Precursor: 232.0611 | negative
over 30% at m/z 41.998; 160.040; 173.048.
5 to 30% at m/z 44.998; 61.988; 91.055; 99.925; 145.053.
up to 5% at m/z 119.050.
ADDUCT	[M-H]-
CANDIDATE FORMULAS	C10H13F2NOS (-0.9 ppm), C12H11NO4 (-1.9 ppm), C7H11F4NO3 (+3.7 ppm), C13H12FNS (+4.0 ppm); 6 CHNOPSFCl formulas within 5 ppm
FORMULA	C12H11NO4
PRECURSOR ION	C12H10NO4-
RDBE	8
GROUPS	carboxylic acid, imide, benzene ring
SMILES	Cc1ccc2c(c1)C(=O)N(C(C)C(=O)O)C2=O
INSTRUMENT	Orbitrap ID-X
COLLISION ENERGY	NCE 60%
